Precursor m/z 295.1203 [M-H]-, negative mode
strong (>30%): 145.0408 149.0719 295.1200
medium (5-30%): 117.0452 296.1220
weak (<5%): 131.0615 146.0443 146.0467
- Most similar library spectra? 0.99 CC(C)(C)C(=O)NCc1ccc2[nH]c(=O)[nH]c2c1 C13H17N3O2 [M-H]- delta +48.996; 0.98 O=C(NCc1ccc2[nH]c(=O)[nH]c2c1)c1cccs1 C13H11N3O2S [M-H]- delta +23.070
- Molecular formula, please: C16H16N4O2
- Known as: N-[(2-oxo-2,3-dihydro-1H-1,3-benzodiazol-5-yl)methyl]-3-(pyridin-4-yl)propanamide
- Proposed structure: c12ccc(CNC(=O)CCc3ccncc3)cc1[nH]c(=O)[nH]2
- MS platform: Bruker timsTOF Pro 2
- CE: stepped 20/40/60 eV
- Collision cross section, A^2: 182.1
